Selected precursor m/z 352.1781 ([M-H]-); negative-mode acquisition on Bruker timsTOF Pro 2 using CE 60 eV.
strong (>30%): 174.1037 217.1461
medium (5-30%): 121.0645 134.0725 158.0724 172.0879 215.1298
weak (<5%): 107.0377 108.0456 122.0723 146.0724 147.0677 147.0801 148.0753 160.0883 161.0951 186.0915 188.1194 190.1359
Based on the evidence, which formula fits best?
C19H23N5O2
Report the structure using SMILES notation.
Cc1cncc(C(=O)N2CC(c3nc(C4CC4)n[nH]3)C(C3CC3)C2)c1O
